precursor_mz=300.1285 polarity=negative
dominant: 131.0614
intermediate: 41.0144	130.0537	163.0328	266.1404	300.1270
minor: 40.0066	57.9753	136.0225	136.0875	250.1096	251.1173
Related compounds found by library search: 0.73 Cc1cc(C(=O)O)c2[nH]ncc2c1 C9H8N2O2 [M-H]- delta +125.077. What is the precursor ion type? [M-H]-. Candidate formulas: C15H19N5S (-1.1 ppm), C11H22ClF2N3O2 (-3.6 ppm), C12H25F2NOS2 (+4.0 ppm); 14 CHNOPSFCl formulas within 5 ppm. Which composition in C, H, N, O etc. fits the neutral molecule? C15H19N5S. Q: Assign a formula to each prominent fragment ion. 163.0328 C8H7N2S-; 136.0225 C7H6NS-; 41.0144 CHN2-. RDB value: 9. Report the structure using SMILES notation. c1cc(C)ccc1NC(=S)NN(C)c1nc(C)cnc1C. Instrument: Orbitrap ID-X, MSn scans merged into one pseudo-MS2. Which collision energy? NCE 20/30/40/60 merged.
